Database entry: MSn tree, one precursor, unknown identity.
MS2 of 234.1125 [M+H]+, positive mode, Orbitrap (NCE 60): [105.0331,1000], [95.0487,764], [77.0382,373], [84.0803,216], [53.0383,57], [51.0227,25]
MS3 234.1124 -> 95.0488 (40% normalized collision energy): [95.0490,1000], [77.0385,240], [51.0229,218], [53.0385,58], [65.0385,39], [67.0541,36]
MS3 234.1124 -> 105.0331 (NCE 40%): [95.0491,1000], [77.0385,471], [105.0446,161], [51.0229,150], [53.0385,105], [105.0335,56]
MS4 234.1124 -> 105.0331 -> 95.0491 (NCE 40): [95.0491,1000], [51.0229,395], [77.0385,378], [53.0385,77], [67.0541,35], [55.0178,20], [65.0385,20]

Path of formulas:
C13H16NO3+ -(C7H9NO2)-> C6H7O+
C13H16NO3+ -(C6H11NO2)-> C7H5O+
formula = C13H15NO3
name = 1-benzoyl-2-methylpyrrolidine-2-carboxylic acid
smiles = CC1(C(=O)O)CCCN1C(=O)c1ccccc1
